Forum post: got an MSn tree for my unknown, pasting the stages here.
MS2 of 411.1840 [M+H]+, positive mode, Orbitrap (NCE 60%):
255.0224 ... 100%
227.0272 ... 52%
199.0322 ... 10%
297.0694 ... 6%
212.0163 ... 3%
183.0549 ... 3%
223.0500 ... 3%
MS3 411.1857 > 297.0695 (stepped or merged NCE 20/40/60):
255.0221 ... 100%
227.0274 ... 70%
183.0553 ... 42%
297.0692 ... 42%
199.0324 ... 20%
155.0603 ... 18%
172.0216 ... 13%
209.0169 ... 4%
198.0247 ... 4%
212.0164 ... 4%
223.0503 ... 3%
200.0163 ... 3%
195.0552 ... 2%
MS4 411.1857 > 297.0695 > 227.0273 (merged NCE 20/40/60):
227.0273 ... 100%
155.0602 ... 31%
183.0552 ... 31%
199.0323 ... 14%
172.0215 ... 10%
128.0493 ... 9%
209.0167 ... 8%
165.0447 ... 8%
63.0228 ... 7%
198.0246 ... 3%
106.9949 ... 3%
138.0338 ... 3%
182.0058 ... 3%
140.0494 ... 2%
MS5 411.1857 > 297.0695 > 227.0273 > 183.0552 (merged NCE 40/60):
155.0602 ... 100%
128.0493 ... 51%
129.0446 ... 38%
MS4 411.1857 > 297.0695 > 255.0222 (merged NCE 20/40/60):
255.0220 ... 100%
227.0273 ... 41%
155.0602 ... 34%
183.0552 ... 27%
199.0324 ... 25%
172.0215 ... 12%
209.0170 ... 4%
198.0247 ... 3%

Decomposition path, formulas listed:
C22H27N4O2S+ -(C6H14N2)-> C16H13N2O2S+ -(C4H6O)-> C12H7N2OS+ -(CS)-> C11H7N2O+
C22H27N4O2S+ -(C6H14N2)-> C16H13N2O2S+ -(C3H6)-> C13H7N2O2S+
Suggest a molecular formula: C22H26N4O2S. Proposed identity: 6-isopropyl-9-[(4-methyl-1,4-diazepan-1-yl)carbonyl]pyrido[2,3-b][1,5]benzothiazepin-5(6H)-one. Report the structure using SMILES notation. CC(C)N1C(=O)c2cccnc2Sc2cc(C(=O)N3CCCN(C)CC3)ccc21.
